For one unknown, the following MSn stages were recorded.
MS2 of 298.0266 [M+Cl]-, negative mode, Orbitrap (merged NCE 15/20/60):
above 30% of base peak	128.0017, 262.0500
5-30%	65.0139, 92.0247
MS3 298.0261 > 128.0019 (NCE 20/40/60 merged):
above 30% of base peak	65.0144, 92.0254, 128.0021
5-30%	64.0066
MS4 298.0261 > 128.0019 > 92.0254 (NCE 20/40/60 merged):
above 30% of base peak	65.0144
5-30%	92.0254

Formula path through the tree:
C11H10Cl2N5O- -(C7H7ClN2O)-> C4H3ClN3- -(ClH)-> C4H2N3-
Formula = C11H10ClN5O
Smiles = Cc1ccc(NC(=O)Nc2cncc(Cl)n2)cn1
